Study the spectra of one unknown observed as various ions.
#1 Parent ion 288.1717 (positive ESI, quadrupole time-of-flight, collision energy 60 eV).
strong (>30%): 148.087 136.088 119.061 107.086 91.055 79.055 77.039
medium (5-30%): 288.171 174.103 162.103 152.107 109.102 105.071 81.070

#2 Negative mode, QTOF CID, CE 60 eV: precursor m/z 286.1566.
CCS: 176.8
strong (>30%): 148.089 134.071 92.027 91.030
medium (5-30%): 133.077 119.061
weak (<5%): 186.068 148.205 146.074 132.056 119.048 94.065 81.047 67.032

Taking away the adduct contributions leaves 287.1644 from 288.1717 as [M+H]+; 287.1639 from 286.1566 as [M-H]-.
- What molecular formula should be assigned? C16H21N3O2
- Assign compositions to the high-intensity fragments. from the [M+H]+ precursor, 148.087 C8H10N3+, 136.088 C7H10N3+, 119.061 C7H7N2+, 91.055 C7H7+, 79.055 C6H7+
- Write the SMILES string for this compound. C1CC1c1nccc(N2CC3CCC(C2)C(C(=O)O)C3)n1
